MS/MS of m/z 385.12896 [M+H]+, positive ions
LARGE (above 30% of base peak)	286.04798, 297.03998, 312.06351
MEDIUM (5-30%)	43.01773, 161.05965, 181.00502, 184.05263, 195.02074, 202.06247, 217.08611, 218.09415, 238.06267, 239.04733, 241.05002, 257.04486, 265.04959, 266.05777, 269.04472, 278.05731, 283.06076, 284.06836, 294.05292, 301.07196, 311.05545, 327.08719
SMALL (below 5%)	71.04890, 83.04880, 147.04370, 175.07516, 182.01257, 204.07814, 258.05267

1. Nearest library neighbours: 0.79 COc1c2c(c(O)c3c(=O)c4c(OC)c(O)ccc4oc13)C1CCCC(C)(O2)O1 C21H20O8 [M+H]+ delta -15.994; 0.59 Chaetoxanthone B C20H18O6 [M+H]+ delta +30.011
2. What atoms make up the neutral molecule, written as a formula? C21H20O7
3. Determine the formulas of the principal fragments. 312.06351 C17H12O6+, 297.03998 C16H9O6+, 286.04798 C15H10O6+
4. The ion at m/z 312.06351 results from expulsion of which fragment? C4H9O
5. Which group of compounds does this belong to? Organoheterocyclic compounds > Benzopyrans > 1-benzopyrans
6. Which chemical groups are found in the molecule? phenol; methoxy; benzene ring
7. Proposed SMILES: COc1c2c(c(O)c3c(=O)c4c(OC)cccc4oc13)C1CCCC(C)(O2)O1
8. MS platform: Orbitrap ID-X
9. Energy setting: NCE 60
